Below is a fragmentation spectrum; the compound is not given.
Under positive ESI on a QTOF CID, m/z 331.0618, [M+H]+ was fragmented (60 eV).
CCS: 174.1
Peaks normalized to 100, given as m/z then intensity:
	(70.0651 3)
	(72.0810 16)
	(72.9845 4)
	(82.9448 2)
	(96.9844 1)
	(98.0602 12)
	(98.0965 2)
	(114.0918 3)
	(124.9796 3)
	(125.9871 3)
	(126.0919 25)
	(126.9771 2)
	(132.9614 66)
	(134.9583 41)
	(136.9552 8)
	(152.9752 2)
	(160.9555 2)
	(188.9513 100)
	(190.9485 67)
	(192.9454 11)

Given [M+H]+, one obtains M = 331.0618 - 1.0073 = 330.0545 Da.
Within 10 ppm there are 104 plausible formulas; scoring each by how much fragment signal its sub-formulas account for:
C9H13ClF2N4O5 +0.8 ppm, 64%
C14H16Cl2N2O3 +2.2 ppm, 65%
C13H16ClN2O4P +2.7 ppm, 65%
Coverage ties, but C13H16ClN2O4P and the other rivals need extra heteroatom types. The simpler C14H16Cl2N2O3 is right (+2.2 ppm; RDBE 7).
Can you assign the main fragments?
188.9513 C7H3Cl2O2+, loss of C7H14N2O
132.9614 C5H3Cl2+, loss of C9H14N2O3
126.0919 C7H12NO+, loss of C7H5Cl2NO2
124.9796 C6H2ClO+, loss of C8H15ClN2O2
114.0918 C6H12NO+, loss of C8H5Cl2NO2
98.0602 C5H8NO+, loss of C9H9Cl2NO2
72.0810 C4H10N+, loss of C10H7Cl2NO3
Likely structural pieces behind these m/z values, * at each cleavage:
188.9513 *C(=O)c1ccc(Cl)c(Cl)c1O
126.0919 *CCC(=O)N1CCCC1
114.0918 *CC(=O)N1CCCC1
98.0602 *C(=O)N1CCCC1
Correct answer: O=C(NCCC(=O)N1CCCC1)c1ccc(Cl)c(Cl)c1O with formula C14H16Cl2N2O3
